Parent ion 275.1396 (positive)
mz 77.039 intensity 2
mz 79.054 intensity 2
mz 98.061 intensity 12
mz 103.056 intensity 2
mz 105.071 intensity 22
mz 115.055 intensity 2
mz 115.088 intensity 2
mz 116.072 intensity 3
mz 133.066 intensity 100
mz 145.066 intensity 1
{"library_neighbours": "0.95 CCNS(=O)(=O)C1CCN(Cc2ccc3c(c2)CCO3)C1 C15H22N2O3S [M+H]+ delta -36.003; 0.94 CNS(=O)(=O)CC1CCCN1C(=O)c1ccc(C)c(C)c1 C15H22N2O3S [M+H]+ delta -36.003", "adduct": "[M+H]+", "candidate_formulas": "C15H18N2O3 (+2.1 ppm), C10H19ClN6O (+5.2 ppm), C10H18F4N2O2 (+6.9 ppm); 18 CHNOPSFCl formulas within 10 ppm", "formula": "C15H18N2O3", "smiles": "NC(=O)CC1CN(C(=O)C2CCc3cccc(O)c32)C1", "instrument": "Bruker timsTOF Pro 2", "collision_energy": "40 eV", "ccs": "163.0"}
